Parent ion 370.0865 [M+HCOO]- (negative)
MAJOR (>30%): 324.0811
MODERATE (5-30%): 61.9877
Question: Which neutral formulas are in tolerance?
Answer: C8H19Cl2F2N5O2 (-0.3 ppm), C17H15N3O2S (-0.6 ppm), C25H11N (-2.6 ppm); 33 CHNOPSFCl formulas within 5 ppm
Question: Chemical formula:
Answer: C17H15N3O2S
Question: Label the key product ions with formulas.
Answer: 324.0811 C17H14N3O2S-
Question: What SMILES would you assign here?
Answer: n1nc(-c2cccc(NC(=O)c3cccs3)c2)ccc1OCC
Question: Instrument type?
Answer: Orbitrap ID-X
Question: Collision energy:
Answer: NCE 15%
